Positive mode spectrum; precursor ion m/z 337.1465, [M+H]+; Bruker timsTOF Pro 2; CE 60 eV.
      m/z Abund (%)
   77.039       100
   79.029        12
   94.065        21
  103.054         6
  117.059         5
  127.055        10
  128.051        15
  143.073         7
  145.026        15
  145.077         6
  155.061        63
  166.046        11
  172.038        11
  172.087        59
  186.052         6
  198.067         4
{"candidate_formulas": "C19H17FN4O (+1.7 ppm), C19H20N4S (-4.9 ppm), C9H23F2N4O5P (+5.4 ppm), C16H21FN4OS (-8.3 ppm), C11H24ClF3N4S (+8.9 ppm); 59 CHNOPSFCl formulas within 10 ppm", "formula": "C19H17FN4O", "fragments": "198.067 C11H8N3O+; 172.087 C10H10N3+; 155.061 C10H7N2+; 145.026 C7H3N3O+; 103.054 C8H7+; 79.029 C4H3N2+; 77.039 C6H5+", "smiles": "O=C(NCCc1ccc(F)cc1)Nc1ccc(-c2ccccc2)nn1"}
